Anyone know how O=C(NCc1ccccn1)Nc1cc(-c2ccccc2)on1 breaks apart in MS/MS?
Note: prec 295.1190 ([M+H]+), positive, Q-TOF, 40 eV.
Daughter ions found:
69.9929 ... 0.107, 91.0547 ... 0.069, 92.0500 ... 0.650 C6H6N+, 105.0338 ... 0.090, 109.0765 ... 0.345 C6H9N2+, 116.0499 ... 0.361 C8H6N+, 117.0571 ... 0.182 C8H7N+, 132.0450 ... 0.099, 135.0556 ... 0.113 C7H7N2O+, 144.0449 ... 0.109 C9H6NO+, 161.0726 ... 0.060 C9H9N2O+, 187.0508 ... 1.000 C10H7N2O2+
